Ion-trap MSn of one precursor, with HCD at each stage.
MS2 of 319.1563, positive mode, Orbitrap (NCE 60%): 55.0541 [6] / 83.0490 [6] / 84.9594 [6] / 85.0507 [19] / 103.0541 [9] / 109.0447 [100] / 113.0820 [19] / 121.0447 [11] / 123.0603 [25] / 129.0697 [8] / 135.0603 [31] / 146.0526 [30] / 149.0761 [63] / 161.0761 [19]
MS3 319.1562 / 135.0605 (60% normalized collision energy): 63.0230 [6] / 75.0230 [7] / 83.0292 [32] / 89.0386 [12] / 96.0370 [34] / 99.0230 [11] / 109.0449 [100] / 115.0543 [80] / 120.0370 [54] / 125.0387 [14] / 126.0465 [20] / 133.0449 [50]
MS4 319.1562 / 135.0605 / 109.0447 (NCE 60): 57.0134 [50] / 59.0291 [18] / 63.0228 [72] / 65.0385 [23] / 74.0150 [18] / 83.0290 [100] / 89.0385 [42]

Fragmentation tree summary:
C16H20FN4O2+, minus C7H12N4O2 gives C9H8F+, minus C2H2 gives C7H6F+
What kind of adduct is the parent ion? [M+H]+
Identify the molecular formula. C16H19FN4O2
SMILES: C1CC(C(=O)Nc2nncn2CC)(c2cccc(F)c2)CCO1
